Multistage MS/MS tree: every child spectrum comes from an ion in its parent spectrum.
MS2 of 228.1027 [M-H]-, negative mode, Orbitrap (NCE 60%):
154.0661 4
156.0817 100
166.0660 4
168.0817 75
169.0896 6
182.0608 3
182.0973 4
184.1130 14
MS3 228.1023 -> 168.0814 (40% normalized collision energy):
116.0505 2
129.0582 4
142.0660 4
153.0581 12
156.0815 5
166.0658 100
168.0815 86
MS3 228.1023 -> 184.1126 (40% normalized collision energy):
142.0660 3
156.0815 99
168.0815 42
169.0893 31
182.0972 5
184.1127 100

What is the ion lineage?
C14H14NO2- -(C2H4O2)-> C12H10N-
C14H14NO2- -(CO2)-> C13H14N-
1. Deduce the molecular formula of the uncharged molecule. C14H15NO2
2. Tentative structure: O=C(O)CC1CCCc2c1[nH]c1ccccc21
